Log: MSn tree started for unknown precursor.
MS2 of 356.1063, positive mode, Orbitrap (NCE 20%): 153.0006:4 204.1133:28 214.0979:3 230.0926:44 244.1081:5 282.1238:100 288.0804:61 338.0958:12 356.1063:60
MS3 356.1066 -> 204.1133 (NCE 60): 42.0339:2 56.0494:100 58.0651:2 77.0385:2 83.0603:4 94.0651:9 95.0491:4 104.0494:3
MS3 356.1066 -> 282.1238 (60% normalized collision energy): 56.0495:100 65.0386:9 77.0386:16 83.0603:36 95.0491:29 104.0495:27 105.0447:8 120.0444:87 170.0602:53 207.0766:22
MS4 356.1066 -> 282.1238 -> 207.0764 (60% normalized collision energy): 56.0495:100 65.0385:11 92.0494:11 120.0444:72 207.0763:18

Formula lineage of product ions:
C18H18N3O3S+ -(C7H4O2S)-> C11H14N3O+
C18H18N3O3S+ -(C2H2OS)-> C16H16N3O2+
1. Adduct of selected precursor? [M+H]+
2. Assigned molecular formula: C18H17N3O3S
3. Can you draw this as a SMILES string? Cc1c(N2C(=O)CSC2c2ccco2)c(=O)n(-c2ccccc2)n1C
